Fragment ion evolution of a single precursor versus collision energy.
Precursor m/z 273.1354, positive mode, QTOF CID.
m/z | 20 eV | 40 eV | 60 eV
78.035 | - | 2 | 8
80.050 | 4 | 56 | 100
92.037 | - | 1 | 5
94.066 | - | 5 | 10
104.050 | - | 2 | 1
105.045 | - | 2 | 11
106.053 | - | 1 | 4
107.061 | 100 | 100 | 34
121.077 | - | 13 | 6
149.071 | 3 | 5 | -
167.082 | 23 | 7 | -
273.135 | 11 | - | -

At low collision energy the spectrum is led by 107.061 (C6H7N2+); at high energy, 80.050 (C5H6N+) takes over.
Precursor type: [M+H]+
Fragment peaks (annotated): 167.082 C8H11N2O2+; 121.077 C7H9N2+; 107.061 C6H7N2+; 105.045 C6H5N2+; 80.050 C5H6N+
From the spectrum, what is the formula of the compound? C14H16N4O2
Best-matching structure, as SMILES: Cn1cc(C2CC2C(=O)Nc2ncccc2CO)cn1
